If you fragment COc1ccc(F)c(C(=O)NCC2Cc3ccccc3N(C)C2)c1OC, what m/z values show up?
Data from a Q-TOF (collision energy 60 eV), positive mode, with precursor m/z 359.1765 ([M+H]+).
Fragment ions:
minor (<5%) | 122.017 [C7H3FO+]
moderate (5-30%) | 110.017 [C6H3FO+] / 138.012 [C7H3FO2+] / 167.015 [C8H4FO3+]
major (>30%) | 139.020 [C7H4FO2+] / 140.027 [C7H5FO2+] / 168.022 / 183.046 [C9H8FO3+]
CCS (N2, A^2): 181.9
